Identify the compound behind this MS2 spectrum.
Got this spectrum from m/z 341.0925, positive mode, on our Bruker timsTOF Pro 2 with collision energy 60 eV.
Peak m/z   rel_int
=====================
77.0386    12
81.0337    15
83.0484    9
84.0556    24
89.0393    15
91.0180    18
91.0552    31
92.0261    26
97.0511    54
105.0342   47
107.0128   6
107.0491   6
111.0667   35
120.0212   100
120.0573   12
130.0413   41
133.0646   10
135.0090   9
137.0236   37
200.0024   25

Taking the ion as [M+H]+, the neutral mass is 341.0925 - 1.0073 = 340.0852 Da.
Formula: C13H16N4O5S, +3.2 ppm, RDBE 8 (one of 97 candidates at 10 ppm).
Reading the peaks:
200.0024 C7H6NO4S+, loss of C6H11N3O
137.0236 C7H5O3+, loss of C6H12N4O2S
111.0667 C4H7N4+, loss of C9H10O5S
105.0342 C7H5O+, loss of C6H12N4O4S; benzoyl
97.0511 C3H5N4+, loss of C10H12O5S
91.0552 C7H7+, loss of C6H10N4O5S
91.0180 C6H3O+, loss of C7H14N4O4S
89.0393 C7H5+, loss of C6H12N4O5S
84.0556 C3H6N3+, loss of C10H11NO5S
Record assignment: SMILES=CCOc1ccc(S(=O)(=O)NCc2cnnn2C)cc1C(=O)O; formula=C13H16N4O5S
